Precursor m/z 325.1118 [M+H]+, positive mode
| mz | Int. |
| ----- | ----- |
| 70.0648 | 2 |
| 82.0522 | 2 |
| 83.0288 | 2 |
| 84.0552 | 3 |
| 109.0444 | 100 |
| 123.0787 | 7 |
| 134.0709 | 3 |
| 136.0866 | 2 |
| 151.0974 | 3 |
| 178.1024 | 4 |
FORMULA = C14H17FN4O2S
SMILES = N1(S(=O)(=O)Cc2cccc(F)c2)CCCC1c1n[nH]c(C)n1
NAME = 3-{1-[(3-FLUOROPHENYL)METHANESULFONYL]PYRROLIDIN-2-YL}-5-METHYL-4H-1,2,4-TRIAZOLE
INSTRUMENT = Orbitrap ID-X
COLLISION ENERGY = 60% (normalized)
